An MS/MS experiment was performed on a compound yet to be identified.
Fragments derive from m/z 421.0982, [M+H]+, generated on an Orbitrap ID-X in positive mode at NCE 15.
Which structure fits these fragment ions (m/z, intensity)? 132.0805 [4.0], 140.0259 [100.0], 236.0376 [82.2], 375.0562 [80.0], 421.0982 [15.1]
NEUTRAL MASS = 420.0911
PRECURSOR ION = C20H22ClN2O4S+
FRAGMENTS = 375.0562 C18H16ClN2O3S+, 236.0376 C11H10NO3S+, 140.0259 C7H7ClN+, 132.0805 C9H10N+
NEUTRAL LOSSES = C2H6O (ethanol) to 375.0562
FORMULA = C20H21ClN2O4S
RDBE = 11
GROUPS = ester; amide; lactam; benzene ring; thiophene; aryl chloride
SMILES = CCOC(=O)c1c(NC(=O)C2CC(=O)N(c3ccc(Cl)cc3)C2)sc(C)c1C
NAME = ethyl 2-({[1-(4-chlorophenyl)-5-oxopyrrolidin-3-yl]carbonyl}amino)-4,5-dimethylthiophene-3-carboxylate
